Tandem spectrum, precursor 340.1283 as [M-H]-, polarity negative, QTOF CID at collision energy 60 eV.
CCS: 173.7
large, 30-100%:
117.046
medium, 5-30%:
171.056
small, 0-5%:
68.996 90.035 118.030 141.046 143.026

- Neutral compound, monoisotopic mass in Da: 341.1351
- Ion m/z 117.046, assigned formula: C7H5N2-
- Neutral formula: C16H18F3N3O2
- Annotated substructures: amide; alcohol; tertiary amine; nitrile; benzene ring; pyrrolidine; trifluoromethyl
- Can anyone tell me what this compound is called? N-(4-cyanophenyl)-3-[2-(2,2,2-trifluoro-1-hydroxyethyl)pyrrolidin-1-yl]propanamide
- Structure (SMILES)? N#Cc1ccc(NC(=O)CCN2CCCC2C(O)C(F)(F)F)cc1
